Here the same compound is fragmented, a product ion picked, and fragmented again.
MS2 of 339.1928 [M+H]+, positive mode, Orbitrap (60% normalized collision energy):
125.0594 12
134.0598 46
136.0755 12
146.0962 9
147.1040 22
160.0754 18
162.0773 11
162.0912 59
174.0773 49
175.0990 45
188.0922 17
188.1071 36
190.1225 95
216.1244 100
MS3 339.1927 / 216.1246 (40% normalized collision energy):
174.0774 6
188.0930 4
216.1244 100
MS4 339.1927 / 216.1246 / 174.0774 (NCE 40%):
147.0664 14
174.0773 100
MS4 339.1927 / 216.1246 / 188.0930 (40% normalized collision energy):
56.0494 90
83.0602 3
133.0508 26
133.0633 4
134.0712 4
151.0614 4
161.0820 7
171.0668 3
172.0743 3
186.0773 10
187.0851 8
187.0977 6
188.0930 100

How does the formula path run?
C18H23N6O+, minus C7H9NO gives C11H14N5+, minus C3H6 gives C8H8N5+
C18H23N6O+, minus C7H9NO gives C11H14N5+, minus C2H4 gives C9H10N5+
- Elemental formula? C18H22N6O
- Best-matching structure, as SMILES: c12ncnc(NC3CCCN(c4cccc(OC)c4)C3)c1cnn2C
